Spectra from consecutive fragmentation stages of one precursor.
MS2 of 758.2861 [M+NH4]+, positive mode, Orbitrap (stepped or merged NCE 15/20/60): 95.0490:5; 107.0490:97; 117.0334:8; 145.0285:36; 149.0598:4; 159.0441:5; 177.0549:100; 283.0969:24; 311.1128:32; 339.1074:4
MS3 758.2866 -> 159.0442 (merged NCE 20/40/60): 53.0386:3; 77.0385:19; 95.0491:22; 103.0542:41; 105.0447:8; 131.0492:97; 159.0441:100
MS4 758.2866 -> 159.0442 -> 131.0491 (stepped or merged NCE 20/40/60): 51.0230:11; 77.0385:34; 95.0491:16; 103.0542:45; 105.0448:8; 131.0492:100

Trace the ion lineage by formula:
C34H48NO18+ -(C24H41NO16)-> C10H7O2+ -(CO)-> C9H7O+
- Which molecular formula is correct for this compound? C34H44O18
- Connectivity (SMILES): COc1cc(C=CC(=O)OC(C)(C)C(OC2OC(CO)C(O)C(O)C2O)C(=O)OCc2ccc(OC3OC(CO)C(O)C(O)C3O)cc2)ccc1O
